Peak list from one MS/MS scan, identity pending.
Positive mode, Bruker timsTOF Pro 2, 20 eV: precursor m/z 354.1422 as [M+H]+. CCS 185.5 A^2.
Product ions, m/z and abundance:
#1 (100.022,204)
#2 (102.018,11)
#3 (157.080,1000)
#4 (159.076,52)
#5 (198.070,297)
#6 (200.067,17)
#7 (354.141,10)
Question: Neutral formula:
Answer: C15H23N5OS2
Question: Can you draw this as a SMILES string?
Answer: CCC(CC)c1nnc(NC(=O)N(CC)CCc2nccs2)s1
Question: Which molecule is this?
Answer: 1-ethyl-3-[5-(pentan-3-yl)-1,3,4-thiadiazol-2-yl]-1-[2-(1,3-thiazol-2-yl)ethyl]urea
